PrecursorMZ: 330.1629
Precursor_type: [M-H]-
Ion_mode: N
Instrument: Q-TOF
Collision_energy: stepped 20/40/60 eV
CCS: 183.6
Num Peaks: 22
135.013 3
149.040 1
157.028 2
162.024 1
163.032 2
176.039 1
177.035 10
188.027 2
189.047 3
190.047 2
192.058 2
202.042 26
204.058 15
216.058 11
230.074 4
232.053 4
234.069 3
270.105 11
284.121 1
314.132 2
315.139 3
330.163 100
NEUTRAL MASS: 331.1696
PRECURSOR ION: C18H21FN3O2-
FRAGMENTS: 270.105 C15H13FN3O-, 230.074 C12H9FN3O-, 216.058 C11H7FN3O-, 204.058 C10H7FN3O-, 202.042 C10H5FN3O-
FORMULA: C18H22FN3O2
RDBE: 9
GROUPS: methoxy; benzene ring; pyrimidine; aryl fluoride
SMILES: COc1ccc2c(NC3CCOC4(CCCC4)C3)ncnc2c1F
